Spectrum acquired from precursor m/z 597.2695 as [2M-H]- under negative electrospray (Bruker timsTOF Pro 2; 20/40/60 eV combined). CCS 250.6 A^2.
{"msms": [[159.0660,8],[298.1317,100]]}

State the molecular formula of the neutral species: C15H17N5O2
Annotate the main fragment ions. 298.1317 C15H16N5O2-
